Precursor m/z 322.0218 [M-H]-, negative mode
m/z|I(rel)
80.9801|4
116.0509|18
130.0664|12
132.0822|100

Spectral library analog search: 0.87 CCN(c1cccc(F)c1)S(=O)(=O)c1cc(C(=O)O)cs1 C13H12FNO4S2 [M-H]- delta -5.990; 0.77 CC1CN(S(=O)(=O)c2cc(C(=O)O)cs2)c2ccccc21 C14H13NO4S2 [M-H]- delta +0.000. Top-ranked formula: C14H13NO4S2. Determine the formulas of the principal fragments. 132.0822 C9H10N-; 130.0664 C9H8N-; 116.0509 C8H6N-. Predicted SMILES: c1(S(=O)(=O)N2c3ccccc3CC2C)cc(C(=O)O)cs1. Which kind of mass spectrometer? Bruker timsTOF Pro 2. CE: 40 eV. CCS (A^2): 173.2.
